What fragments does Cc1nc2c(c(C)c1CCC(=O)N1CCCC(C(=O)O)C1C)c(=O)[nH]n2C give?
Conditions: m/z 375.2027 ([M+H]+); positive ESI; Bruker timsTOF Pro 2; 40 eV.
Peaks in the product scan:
98.0974/0.04 126.0921/0.10 144.1028/0.11 190.0982/1.00 232.1091/0.12
375.2046/0.05
